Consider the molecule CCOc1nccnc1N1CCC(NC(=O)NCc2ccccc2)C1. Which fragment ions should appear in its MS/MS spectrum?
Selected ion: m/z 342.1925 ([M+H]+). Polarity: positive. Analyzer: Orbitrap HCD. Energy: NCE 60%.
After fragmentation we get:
strong (>30%): 164.0818 [C8H10N3O+] 91.0540 [C7H7+]
medium (5-30%): 192.1131 [C10H14N3O+] 207.0878 [C9H11N4O2+] 124.0504 [C5H6N3O+] 147.0552 [C8H7N2O+] 181.1085 [C8H13N4O+] 152.0818 [C7H10N3O+] 97.0395 [C4H5N2O+] 136.0504 [C6H6N3O+] 70.0649 [C4H8N+] 135.0552 [C7H7N2O+]
weak (<5%): 162.0660 [C8H8N3O+] 153.0768 235.1191 [C11H15N4O2+] 146.0712 [C8H8N3+] 119.0602 [C7H7N2+] 137.0711 [C7H9N2O+] 148.0867 [C8H10N3+] 108.0554 [C5H6N3+]
